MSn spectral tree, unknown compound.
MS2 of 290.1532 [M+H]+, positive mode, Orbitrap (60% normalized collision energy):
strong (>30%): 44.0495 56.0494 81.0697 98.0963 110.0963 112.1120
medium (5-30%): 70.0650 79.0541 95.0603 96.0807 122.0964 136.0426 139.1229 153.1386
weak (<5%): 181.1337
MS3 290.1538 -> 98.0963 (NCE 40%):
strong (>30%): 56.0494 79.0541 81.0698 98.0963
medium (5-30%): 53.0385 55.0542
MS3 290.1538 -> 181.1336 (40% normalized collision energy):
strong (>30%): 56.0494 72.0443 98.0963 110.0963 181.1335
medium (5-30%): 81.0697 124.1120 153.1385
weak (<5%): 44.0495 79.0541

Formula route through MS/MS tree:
C12H24N3O3S+ -(C6H12N2O3S)-> C6H12N+
C12H24N3O3S+ -(C2H7NO2S)-> C10H17N2O+
{"formula": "C12H23N3O3S", "smiles": "CCS(=O)(=O)NCCN1CC(=O)NC2CCCCC21"}
